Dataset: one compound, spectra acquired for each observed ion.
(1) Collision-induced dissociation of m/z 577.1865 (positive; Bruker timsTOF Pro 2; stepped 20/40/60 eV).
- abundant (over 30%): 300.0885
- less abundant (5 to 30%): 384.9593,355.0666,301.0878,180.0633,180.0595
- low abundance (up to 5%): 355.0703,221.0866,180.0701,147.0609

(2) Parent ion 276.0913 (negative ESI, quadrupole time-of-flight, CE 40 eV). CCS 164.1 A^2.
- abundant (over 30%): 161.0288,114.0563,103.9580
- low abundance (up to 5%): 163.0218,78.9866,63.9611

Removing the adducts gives 277.0986 from 577.1865 as [2M+Na]+, 277.0986 from 276.0913 as [M-H]-.
Identify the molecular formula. C11H19NO5S. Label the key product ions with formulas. from the [2M+Na]+ precursor, 300.0885 C11H19NNaO5S+, 180.0701 C6H14NO3S+, 180.0633 C7H11NNaO3+. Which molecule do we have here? 1-[2-(2-methylpropane-2-sulfonyl)acetyl]pyrrolidine-3-carboxylic acid. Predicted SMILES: CC(C)(C)S(=O)(=O)CC(=O)N1CCC(C(=O)O)C1.
